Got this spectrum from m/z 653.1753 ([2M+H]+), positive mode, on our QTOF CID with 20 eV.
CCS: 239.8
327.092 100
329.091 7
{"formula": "C16H14N4O2S"}
